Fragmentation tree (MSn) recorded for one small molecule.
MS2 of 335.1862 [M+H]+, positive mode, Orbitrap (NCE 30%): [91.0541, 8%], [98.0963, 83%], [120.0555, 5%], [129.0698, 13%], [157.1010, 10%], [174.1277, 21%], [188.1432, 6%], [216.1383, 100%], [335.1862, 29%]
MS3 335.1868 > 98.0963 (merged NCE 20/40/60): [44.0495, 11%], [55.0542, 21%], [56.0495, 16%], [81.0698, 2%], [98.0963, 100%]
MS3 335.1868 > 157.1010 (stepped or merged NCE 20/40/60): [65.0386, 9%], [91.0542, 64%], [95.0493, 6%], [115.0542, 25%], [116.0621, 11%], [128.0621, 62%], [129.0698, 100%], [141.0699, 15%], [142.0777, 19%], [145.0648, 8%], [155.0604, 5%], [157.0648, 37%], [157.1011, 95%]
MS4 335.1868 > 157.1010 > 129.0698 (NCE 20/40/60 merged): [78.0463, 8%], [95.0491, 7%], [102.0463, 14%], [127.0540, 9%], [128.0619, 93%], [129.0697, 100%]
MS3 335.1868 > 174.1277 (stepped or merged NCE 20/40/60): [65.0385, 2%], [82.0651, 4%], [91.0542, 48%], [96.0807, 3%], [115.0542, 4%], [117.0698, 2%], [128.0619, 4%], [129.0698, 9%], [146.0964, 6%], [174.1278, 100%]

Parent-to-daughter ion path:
C20H23N4O+ -(C14H11N3O)-> C6H12N+
C20H23N4O+ -(C8H10N4O)-> C12H13+ -(C2H4)-> C10H9+
C20H23N4O+ -(C8H7N3O)-> C12H16N+
Neutral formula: C20H22N4O
Elucidated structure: O=C(Cn1nnc2ccccc21)N1CCCCCC1c1ccccc1
